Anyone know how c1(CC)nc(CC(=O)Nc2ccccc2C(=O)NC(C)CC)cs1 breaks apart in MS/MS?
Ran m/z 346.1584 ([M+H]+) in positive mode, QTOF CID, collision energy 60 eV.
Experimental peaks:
```
70.996,730
92.050,271 C6H6N+
120.045,451 C7H6NO+
126.038,1000 C6H8NS+
128.049,32
146.025,34 C8H4NO2+
154.033,55 C7H8NOS+
172.023,62
174.055,25 C10H8NO2+
185.048,29 C11H7NO2+
200.017,33 C11H6NOS+
```
